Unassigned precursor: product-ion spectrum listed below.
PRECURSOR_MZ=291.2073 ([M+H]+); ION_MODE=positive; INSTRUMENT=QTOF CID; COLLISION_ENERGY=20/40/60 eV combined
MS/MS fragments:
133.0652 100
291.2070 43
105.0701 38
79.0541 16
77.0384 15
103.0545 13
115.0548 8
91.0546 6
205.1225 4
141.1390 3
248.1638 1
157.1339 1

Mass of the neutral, [M+H]+ basis: 291.2073 - 1.0073 = 290.2000 Da
Filtering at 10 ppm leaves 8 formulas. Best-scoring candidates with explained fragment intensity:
C10H26N8S -0.3 ppm, 10%
C17H26N2O2 +2.1 ppm, 99%
C10H23FN8O +7.4 ppm, 11%
Looks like C17H26N2O2 is the answer: fragments fit, +2.1 ppm, RDBE 6.
Interpreting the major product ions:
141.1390 C8H17N2+, loss of C9H10O2
133.0652 C9H9O+, loss of C8H18N2O
115.0548 C9H7+, loss of C8H20N2O2
105.0701 C8H9+, loss of C9H18N2O2
103.0545 C8H7+, loss of C9H20N2O2
91.0546 C7H7+, loss of C10H20N2O2; benzyl/tropylium
79.0541 C6H7+, loss of C11H20N2O2
77.0384 C6H5+, loss of C11H22N2O2; phenyl
Substructure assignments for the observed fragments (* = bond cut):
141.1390 *CC(CC)N1CCN(*)CC1
133.0652 *C(=O)c1ccccc1CC
105.0701 *c1ccccc1CC
103.0545 *c1ccccc1CC
The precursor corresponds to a C17H26N2O2 species with structure CCc1ccccc1C(=O)N1CCN(C(CC)CO)CC1.
